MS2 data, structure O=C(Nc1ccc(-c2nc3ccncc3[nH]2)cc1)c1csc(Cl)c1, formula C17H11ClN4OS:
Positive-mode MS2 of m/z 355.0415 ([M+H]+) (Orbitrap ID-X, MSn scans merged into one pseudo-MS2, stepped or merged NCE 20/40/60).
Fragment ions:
66.0338 5
93.0447 7
144.0555 5
144.9510 17 C5H2ClOS+
155.0602 8
157.0633 6
182.0713 30
183.0791 47
184.0869 42
194.0712 4 C12H8N3+
209.0823 7 C12H9N4+
210.0901 43
211.0979 39 C12H11N4+
212.0819 51
237.0773 18 C13H9N4O+
355.0412 100 C17H12ClN4OS+
